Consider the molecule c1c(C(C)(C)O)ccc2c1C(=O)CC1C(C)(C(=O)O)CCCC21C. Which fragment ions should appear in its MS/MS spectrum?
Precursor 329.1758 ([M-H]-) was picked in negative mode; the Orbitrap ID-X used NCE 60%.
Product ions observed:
{"mz": [41.003,57.034,149.097,170.073,171.081,227.143],
 "intensity": [167,871,233,296,661,1000]}
